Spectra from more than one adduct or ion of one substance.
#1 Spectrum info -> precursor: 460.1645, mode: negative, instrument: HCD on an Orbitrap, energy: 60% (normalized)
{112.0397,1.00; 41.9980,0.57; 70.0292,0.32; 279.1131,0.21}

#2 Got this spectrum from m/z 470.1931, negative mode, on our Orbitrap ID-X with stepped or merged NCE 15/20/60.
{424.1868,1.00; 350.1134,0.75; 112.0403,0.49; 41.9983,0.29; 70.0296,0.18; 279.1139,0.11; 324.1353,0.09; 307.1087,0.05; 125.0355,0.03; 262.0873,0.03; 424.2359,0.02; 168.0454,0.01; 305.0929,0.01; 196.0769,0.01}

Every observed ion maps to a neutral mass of 425.1951 from 460.1645 as [M+Cl]-; 425.1949 from 470.1931 as [M+HCOO]-.
What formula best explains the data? C23H27N3O5. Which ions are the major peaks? from the [M+Cl]- precursor, 279.1131 C17H15N2O2-, 112.0397 C5H6NO2-, 70.0292 C3H4NO-, 41.9980 CNO-. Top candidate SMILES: CC(C)(C)OC(=O)NCCCC#Cc1cccc2c1CN(C1CCC(=O)NC1=O)C2=O.
